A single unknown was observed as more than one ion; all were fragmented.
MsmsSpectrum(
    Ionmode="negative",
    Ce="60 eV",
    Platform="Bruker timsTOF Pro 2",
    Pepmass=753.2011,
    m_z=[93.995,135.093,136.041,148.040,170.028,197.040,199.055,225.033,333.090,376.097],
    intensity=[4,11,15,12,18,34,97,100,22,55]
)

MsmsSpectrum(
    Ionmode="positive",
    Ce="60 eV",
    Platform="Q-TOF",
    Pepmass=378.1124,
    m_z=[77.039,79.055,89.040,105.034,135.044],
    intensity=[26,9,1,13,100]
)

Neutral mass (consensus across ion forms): 377.1042 from 753.2011 as [2M-H]-, 377.1051 from 378.1124 as [M+H]+
Give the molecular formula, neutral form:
C17H19N3O5S
Assign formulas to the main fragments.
from the [2M-H]- precursor, 376.097 C17H18N3O5S-; 225.033 C9H9N2O3S-; 170.028 C7H8NO2S-; 148.040 C8H6NO2-; 136.041 C7H6NO2-
Name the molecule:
3-[(1,3-dioxaindan-5-yl)methyl]-1-{[3-(methylsulfamoyl)phenyl]methyl}urea
Structure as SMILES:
CNS(=O)(=O)c1cccc(CNC(=O)NCc2ccc3c(c2)OCO3)c1
